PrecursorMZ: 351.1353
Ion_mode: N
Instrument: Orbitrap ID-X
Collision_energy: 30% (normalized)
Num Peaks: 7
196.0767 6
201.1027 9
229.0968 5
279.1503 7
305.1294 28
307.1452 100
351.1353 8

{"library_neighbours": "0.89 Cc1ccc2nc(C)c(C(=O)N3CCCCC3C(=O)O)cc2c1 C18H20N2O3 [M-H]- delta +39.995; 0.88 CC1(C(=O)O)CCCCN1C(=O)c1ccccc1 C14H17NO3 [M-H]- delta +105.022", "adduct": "[M-H]-", "neutral_mass": "352.1423", "formula": "C20H20N2O4", "smiles": "O=C(O)c1cccc(C(=O)Nc2cccc(C(=O)N3CCCCC3)c2)c1"}
